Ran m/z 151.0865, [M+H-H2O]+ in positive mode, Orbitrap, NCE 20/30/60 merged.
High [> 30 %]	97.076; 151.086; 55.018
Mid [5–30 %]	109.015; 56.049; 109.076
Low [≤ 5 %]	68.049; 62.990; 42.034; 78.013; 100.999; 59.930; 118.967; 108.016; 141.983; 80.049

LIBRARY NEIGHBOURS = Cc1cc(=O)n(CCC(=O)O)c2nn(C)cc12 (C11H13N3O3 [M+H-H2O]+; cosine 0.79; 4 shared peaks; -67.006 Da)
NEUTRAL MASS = 168.0899
FORMULA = C8H12N2O2
FRAGMENTS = 109.076 C6H9N2+, 97.076 C5H9N2+, 55.018 C3H3O+
RDBE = 4
SMILES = Cc1cc(C)n(CCC(=O)O)n1
